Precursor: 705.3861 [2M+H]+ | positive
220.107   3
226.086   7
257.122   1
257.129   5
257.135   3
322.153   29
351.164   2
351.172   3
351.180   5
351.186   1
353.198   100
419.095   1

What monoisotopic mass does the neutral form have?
352.1899
Chemical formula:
C20H24N4O2
Which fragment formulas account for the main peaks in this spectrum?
353.198 C20H25N4O2+, 322.153 C19H20N3O2+, 226.086 C14H12NO2+
Structure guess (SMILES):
Cc1c(C2C(C(=O)N3CCCc4ccccc43)CC(=O)N2C)cnn1C
MS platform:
Bruker timsTOF Pro 2
Collision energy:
20 eV
CCS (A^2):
273.8
